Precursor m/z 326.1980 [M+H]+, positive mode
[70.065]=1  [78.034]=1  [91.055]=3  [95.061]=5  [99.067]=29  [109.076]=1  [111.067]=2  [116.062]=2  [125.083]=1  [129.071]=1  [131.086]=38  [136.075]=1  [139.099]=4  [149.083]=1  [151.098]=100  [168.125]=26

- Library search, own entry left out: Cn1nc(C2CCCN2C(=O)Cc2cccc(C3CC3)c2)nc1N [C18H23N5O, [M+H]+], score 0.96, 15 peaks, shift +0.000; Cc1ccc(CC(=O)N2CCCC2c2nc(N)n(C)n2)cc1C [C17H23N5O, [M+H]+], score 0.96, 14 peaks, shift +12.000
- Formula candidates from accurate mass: C18H23N5O (+1.4 ppm), C18H31NS2 (+2.9 ppm), C17H27NO5 (+5.5 ppm); 22 CHNOPSFCl formulas within 10 ppm
- Identify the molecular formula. C18H23N5O
- Ion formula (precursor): C18H24N5O+
- Diagnostic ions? 91.055 = benzyl/tropylium
- Detected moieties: amide, benzene ring, pyrrolidine
- Give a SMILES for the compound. Cn1nc(C2CCCN2C(=O)Cc2ccc3c(c2)CCC3)nc1N
- Instrument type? Bruker timsTOF Pro 2
- Energy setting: 40 eV
- CCS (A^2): 184.0
